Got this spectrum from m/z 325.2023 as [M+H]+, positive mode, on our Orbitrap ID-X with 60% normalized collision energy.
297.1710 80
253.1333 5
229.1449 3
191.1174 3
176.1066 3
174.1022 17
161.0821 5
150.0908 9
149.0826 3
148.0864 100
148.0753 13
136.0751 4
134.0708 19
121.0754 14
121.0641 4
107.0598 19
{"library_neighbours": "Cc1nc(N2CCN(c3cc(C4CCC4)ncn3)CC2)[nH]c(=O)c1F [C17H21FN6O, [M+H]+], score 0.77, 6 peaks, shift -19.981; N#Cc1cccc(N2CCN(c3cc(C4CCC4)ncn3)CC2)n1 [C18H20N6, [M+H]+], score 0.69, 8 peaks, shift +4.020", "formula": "C19H24N4O", "rdbe": "10", "groups": "methoxy, aniline nitrogen, benzene ring, piperazine, pyrimidine", "smiles": "COc1cccc(N2CCN(c3cc(C4CCC4)ncn3)CC2)c1"}
